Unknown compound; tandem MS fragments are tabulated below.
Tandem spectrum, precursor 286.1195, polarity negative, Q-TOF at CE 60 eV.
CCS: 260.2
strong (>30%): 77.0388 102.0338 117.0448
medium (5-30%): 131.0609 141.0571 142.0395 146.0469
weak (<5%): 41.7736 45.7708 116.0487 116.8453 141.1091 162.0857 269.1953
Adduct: [M-H]-. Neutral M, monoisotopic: 287.1270. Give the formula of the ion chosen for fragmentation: C15H16N3O3-. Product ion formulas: 117.0448 C7H5N2-; 102.0338 C7H4N-; 77.0388 C6H5-. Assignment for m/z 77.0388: C6H5-. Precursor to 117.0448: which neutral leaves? C8H11NO3. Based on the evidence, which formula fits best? C15H17N3O3. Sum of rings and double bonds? 9. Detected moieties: carboxylic acid; amide; benzene ring; pyrazole. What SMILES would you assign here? C(CC1CC1)(NC(=O)c1nn(C)c2ccccc12)C(=O)O. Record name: 3-cyclopropyl-2-[(1-methyl-1H-indazol-3-yl)formamido]propanoic acid.
